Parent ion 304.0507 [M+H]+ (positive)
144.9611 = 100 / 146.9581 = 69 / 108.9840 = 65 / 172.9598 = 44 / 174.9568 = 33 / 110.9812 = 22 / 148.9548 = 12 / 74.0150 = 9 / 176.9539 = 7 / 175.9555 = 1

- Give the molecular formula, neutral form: C13H15Cl2NO3
- Notes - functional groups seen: carboxylic acid; amide; benzene ring; aryl chloride
- Canonical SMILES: CC(C)CC(NC(=O)c1ccc(Cl)cc1Cl)C(=O)O
- Title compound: 2-[(2,4-dichlorophenyl)formamido]-4-methylpentanoic acid
- MS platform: Bruker timsTOF Pro 2
- CE: 60 eV
- CCS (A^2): 164.3
